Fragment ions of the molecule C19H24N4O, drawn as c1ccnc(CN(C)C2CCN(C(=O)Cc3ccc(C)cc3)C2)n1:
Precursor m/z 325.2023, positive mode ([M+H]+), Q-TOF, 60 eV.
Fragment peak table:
124.0883 8
105.0710 100
103.0551 13
81.0454 13
79.0552 13
77.0397 12
70.0661 5
CCS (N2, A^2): 173.2
